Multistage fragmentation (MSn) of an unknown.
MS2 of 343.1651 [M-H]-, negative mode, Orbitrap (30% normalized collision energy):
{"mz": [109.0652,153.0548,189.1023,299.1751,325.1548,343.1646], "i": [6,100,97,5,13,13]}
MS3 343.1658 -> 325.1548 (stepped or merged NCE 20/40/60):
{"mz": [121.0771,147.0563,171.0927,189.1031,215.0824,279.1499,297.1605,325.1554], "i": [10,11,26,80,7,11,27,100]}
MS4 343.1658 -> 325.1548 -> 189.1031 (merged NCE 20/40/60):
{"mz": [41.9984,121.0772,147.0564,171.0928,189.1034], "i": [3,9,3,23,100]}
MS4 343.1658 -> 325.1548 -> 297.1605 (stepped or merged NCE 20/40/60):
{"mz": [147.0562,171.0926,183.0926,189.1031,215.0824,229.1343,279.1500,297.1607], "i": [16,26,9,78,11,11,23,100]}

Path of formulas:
C19H23N2O4- -(H2O)-> C19H21N2O3- -(C8H8O2)-> C11H13N2O-
C19H23N2O4- -(H2O)-> C19H21N2O3- -(CO)-> C18H21N2O2-
- Which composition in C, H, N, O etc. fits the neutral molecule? C19H24N2O4
- Resolved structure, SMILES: O=C(Nc1cccc(NC(=O)C2CC2)c1C)C1CCCCC1C(=O)O
